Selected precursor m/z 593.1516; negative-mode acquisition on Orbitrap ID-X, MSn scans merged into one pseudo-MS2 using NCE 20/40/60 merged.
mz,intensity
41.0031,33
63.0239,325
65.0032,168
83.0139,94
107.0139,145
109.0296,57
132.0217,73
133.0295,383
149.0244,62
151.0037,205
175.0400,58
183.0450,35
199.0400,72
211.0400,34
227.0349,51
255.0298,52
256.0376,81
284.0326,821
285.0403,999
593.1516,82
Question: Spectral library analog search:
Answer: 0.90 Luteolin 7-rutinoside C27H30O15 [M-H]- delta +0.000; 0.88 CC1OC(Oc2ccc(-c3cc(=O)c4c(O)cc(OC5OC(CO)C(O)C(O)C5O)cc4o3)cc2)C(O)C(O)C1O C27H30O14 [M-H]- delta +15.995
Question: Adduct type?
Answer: [M-H]-
Question: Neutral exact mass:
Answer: 594.1585
Question: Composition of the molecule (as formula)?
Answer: C27H30O15
Question: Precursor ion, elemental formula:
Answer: C27H29O15-
Question: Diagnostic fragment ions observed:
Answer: 151.0037 = flavonoid A-ring RDA ion (1,3A-)
Question: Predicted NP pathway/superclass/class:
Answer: Shikimates and Phenylpropanoids / Flavonoids
Question: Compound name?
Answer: Lonicerin
Question: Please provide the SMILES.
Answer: c1c(-c2ccc(O)c(O)c2)oc2cc(OC3OC(CO)C(O)C(O)C3OC3OC(C)C(O)C(O)C3O)cc(O)c2c1=O
Question: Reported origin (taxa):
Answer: Cynara cardunculus, Mentha x piperita, Lonicera japonica, among others
